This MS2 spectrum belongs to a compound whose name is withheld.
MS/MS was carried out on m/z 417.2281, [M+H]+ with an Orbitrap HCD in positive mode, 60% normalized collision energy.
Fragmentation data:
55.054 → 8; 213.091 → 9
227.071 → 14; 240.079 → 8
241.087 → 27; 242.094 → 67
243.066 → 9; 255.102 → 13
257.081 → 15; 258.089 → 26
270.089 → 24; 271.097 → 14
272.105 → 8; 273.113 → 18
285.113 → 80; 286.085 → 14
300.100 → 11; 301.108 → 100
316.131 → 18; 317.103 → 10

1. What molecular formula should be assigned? C24H32O6
2. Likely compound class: Hydrolyzable tannins
3. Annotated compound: schisandrin A
4. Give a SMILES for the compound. CC1Cc2cc(OC)c(OC)c(OC)c2-c2c(cc(OC)c(OC)c2OC)CC1C
5. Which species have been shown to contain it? Schisandra chinensis, Schisandra rubriflora, Schisandra sphenanthera and others
